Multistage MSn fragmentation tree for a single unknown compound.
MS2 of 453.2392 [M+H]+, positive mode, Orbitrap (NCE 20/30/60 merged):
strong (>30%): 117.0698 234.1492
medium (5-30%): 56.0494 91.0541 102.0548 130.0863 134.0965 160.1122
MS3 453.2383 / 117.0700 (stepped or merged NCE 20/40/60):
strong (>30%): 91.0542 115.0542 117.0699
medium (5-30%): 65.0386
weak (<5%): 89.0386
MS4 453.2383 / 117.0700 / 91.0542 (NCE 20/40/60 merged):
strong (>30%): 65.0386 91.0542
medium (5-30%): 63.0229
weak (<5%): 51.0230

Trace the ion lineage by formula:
C26H33N2O5+, minus C17H24N2O5 gives C9H9+, minus C2H2 gives C7H7+
Formula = C26H32N2O5
Class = Peptoid-peptide hybrids
Smiles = CCOC(=O)C(CCc1ccccc1)NC(C)C(=O)N(CC(=O)O)C1Cc2ccccc2C1
Name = Delapril
